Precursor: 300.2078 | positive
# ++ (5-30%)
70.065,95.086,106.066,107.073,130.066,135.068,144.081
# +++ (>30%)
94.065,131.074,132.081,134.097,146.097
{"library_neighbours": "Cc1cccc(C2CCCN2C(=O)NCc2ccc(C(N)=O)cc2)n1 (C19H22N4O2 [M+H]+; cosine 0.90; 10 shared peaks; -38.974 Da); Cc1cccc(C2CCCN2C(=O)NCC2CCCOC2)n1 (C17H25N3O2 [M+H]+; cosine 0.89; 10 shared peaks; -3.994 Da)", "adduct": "[M+H]+", "formula": "C18H25N3O", "fragments": "146.097 C10H12N+; 134.097 C9H12N+; 132.081 C9H10N+; 131.074 C9H9N+; 94.065 C6H8N+", "smiles": "C1C2CCC(C2)C1NC(=O)N1CCCC1c1cccc(C)n1", "name": "N-{bicyclo[2.2.1]heptan-2-yl}-2-(6-methylpyridin-2-yl)pyrrolidine-1-carboxamide", "instrument": "Bruker timsTOF Pro 2", "collision_energy": "60 eV", "ccs": "175.1"}
